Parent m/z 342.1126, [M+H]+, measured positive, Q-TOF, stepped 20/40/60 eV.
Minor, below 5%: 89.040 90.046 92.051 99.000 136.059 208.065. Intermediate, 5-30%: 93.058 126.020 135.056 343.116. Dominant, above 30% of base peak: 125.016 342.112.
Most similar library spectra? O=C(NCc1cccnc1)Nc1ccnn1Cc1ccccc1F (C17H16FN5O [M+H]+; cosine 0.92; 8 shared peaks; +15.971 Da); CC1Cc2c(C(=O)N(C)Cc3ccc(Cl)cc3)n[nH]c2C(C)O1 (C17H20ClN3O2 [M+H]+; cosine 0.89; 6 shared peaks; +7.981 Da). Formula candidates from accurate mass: C17H18F3NOS (-2.3 ppm), C17H16ClN5O (+2.9 ppm), C11H15N7O6 (-9.0 ppm); 75 CHNOPSFCl formulas within 10 ppm. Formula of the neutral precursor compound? C17H16ClN5O. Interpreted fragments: 125.016 C7H6Cl+, 93.058 C6H7N+, 89.040 C7H5+. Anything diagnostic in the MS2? 125.016 = chlorobenzyl. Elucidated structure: O=C(NCc1cccnc1)Nc1cnn(Cc2ccc(Cl)cc2)c1. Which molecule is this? 3-{1-[(4-chlorophenyl)methyl]-1H-pyrazol-4-yl}-1-[(pyridin-3-yl)methyl]urea.
